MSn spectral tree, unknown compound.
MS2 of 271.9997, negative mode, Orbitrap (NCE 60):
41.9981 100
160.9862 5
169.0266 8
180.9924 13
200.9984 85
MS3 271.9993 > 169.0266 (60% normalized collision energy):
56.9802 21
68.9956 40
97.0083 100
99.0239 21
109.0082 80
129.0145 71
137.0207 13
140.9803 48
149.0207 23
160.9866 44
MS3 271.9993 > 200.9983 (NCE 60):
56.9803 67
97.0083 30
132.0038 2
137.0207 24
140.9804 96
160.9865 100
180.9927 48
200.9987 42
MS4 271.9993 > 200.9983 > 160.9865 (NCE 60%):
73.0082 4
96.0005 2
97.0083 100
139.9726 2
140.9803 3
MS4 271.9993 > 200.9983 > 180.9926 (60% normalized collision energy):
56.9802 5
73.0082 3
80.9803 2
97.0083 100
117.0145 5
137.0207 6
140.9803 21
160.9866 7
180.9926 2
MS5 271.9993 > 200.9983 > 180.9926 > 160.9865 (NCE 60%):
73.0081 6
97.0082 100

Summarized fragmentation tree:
C11H5F3NO2S- -(C2HNO2S)-> C9H4F3-
C11H5F3NO2S- -(C2HNO2)-> C9H4F3S- -(F2H2)-> C9H2FS-
C11H5F3NO2S- -(C2HNO2)-> C9H4F3S- -(FH)-> C9H3F2S- -(FH)-> C9H2FS-
ADDUCT	[M-H]-
FORMULA	C11H6F3NO2S
CLASS	Benzenoids > Benzene and substituted derivatives > Trifluoromethylbenzenes
SMILES	O=C1NC(=O)SC1=Cc1cccc(C(F)(F)F)c1
NAME	TCS-PIM-1-4a
